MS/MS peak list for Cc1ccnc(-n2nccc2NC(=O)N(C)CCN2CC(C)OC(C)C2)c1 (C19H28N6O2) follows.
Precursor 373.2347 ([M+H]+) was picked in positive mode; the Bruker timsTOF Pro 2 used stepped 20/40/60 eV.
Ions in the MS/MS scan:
92.0499	12
142.1236	9
145.0769	4
173.1659	22
201.0785	100
258.1364	7
373.2357	5
CCS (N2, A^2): 195.6
